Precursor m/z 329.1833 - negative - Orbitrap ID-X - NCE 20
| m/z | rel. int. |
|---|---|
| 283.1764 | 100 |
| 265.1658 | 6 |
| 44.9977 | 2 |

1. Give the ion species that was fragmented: [M+HCOO]-
2. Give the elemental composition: C13H24N4O3
3. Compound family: Organic acids and derivatives > Carboxylic acids and derivatives > Amino acids, peptides, and analogues
4. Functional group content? amide, secondary amine, pyrrolidine
5. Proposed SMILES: N1CCCC1C(=O)NC(CC(C)C)C(=O)NCC(N)=O
6. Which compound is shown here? Melanostatin
